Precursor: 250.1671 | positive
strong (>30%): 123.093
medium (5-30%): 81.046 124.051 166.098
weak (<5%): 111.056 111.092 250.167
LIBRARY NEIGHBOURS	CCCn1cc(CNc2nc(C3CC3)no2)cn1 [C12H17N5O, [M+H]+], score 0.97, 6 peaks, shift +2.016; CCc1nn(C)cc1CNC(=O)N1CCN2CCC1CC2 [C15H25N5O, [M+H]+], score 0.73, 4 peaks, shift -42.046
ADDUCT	[M+H]+
NEUTRAL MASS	249.1590
FORMULA	C12H19N5O
NAME	3-(propan-2-yl)-N-[(1-propyl-1H-pyrazol-4-yl)methyl]-1,2,4-oxadiazol-5-amine
SMILES	C(C)(C)c1noc(NCc2cnn(CCC)c2)n1
INSTRUMENT	Bruker timsTOF Pro 2
COLLISION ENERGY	20 eV
CCS	165.2
